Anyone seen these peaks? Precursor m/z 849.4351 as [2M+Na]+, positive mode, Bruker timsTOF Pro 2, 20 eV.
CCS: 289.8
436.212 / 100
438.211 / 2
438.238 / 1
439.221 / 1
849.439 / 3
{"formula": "C22H28FN5O2", "rdbe": "11"}
